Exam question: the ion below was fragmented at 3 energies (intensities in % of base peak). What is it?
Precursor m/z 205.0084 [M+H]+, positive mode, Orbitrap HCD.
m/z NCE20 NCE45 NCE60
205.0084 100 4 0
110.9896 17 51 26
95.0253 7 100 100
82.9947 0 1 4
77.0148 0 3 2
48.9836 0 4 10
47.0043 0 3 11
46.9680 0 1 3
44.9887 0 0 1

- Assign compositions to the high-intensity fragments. 110.9896 C5H3OS+, 47.0043 CH4P+
- Top-ranked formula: C7H9O3PS
- Structure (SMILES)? CP(C)(=O)c1ccc(C(=O)O)s1
